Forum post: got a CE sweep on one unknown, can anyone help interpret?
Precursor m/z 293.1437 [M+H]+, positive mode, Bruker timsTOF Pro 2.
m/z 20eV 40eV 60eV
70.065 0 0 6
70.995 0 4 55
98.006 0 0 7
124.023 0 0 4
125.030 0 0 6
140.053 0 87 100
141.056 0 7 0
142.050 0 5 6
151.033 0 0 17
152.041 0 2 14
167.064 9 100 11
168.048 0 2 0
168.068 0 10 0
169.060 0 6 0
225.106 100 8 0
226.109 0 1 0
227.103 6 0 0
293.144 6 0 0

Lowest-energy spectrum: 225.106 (C11H17N2OS+) on top. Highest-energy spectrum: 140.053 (C7H10NS+) on top.
{"fragments": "225.106 C11H17N2OS+, 167.064 C8H11N2S+, 152.041 C7H8N2S+, 151.033 C7H7N2S+, 140.053 C7H10NS+", "formula": "C14H20N4OS", "smiles": "CC(Cn1ccnc1)NC(=O)Cc1csc(C(C)C)n1"}
